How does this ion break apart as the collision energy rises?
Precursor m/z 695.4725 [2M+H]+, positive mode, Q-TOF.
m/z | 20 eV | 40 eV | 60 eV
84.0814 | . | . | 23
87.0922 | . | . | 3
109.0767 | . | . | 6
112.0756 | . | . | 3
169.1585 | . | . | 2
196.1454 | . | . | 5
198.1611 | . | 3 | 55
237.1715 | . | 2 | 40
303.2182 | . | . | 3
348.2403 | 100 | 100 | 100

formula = C18H29N5O2
smiles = Cc1n[nH]c(C)c1CCC(=O)N1CCN(C2CCCCNC2=O)CC1
